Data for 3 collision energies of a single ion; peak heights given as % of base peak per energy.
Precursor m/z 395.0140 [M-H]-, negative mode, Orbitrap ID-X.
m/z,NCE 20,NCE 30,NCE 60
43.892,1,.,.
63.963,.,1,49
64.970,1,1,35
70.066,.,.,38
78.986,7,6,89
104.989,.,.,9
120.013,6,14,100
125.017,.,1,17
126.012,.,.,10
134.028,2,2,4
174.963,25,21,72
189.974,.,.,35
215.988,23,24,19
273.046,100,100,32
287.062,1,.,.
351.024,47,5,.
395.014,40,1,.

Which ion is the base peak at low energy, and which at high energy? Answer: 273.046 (C11H14ClN2O2S-) and 120.013 (C3H6NO2S-), respectively.
Question: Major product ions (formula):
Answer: 351.024 C12H16ClN2O4S2-, 273.046 C11H14ClN2O2S-, 215.988 C8H7ClNO2S-, 189.974 C6H5ClNO2S-, 174.963 C6H4ClO2S-, 120.013 C3H6NO2S-, 78.986 CH3O2S-, 70.066 C4H8N-
Question: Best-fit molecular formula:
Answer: C13H17ClN2O6S2
Question: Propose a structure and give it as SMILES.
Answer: CS(=O)(=O)N1CCCN(S(=O)(=O)c2cc(Cl)cc(C(=O)O)c2)CC1
